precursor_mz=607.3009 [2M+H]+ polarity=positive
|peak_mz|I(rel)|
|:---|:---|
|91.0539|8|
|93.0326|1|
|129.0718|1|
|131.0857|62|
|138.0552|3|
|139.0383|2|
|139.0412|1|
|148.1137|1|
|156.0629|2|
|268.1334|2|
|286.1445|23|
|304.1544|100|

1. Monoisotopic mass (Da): 303.1471
2. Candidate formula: C17H21NO4
3. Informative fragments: 91.0539 = benzyl/tropylium
4. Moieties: amide; alcohol; benzene ring
5. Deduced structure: O=C(NC1CC(c2ccccc2)C1)C1=CC(O)C(O)C(O)C1
6. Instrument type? Bruker timsTOF Pro 2
7. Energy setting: stepped 20/40/60 eV
8. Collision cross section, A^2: 254.7
